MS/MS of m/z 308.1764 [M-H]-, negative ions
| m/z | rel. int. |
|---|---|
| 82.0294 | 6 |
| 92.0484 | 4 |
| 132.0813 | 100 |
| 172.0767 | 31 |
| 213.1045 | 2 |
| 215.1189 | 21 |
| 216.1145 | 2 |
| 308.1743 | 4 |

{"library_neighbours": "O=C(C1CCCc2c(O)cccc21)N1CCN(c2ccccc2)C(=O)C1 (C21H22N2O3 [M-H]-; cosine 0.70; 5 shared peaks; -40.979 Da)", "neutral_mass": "309.1841", "candidate_formulas": "C19H23N3O (-1.4 ppm), C13H28ClN3O3 (+5.7 ppm), C18H28ClNO (-7.3 ppm), C11H24FN5O4 (+7.9 ppm), C13H25F2N3O3 (-8.8 ppm); 14 CHNOPSFCl formulas within 10 ppm", "formula": "C19H23N3O", "rdbe": "10", "smiles": "n12cccc1C(C)N(CC(=O)Nc1ccc3c(c1)CCC3)CC2", "instrument": "Bruker timsTOF Pro 2", "collision_energy": "40 eV", "ccs": "184.8"}
